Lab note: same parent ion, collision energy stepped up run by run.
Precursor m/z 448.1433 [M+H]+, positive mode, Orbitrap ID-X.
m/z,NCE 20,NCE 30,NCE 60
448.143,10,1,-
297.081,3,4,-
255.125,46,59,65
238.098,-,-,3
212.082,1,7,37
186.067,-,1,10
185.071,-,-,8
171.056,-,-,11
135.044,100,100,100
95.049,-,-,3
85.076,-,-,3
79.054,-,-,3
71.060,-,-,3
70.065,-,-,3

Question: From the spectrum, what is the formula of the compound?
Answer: C23H21N5O3S
Question: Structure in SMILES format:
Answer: S=C(NCc1ccc2c(c1)OCO2)N1CCN(c2ncnc3c2oc2ccccc23)CC1
Question: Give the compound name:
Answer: Amuvatinib
